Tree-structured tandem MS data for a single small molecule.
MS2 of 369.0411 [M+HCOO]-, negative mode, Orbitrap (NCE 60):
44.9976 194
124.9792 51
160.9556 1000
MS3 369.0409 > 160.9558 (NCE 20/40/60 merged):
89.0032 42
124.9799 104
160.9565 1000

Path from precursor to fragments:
C16H15Cl2N2O4- -(C10H12N2O3)-> C6H3Cl2O-
What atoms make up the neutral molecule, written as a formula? C15H14Cl2N2O2
Which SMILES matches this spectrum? CC(Oc1ccc(Cl)cc1Cl)C(=O)NCc1ccncc1
